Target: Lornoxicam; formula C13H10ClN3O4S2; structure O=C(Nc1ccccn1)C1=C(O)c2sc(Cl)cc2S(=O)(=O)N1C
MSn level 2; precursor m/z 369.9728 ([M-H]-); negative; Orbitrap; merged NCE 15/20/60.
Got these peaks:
56.9799[2], 93.0452[12] [C5H5N2-],
94.9955[9], 134.9777[4],
150.0011[21] [C7H4NOS-], 170.9543[15],
185.9777[62] [C7H5ClNOS-], 270.0331[2] [C13H8N3O2S-],
306.0095[100] [C13H9ClN3O2S-], 369.9711[6] [C13H9ClN3O4S2-]
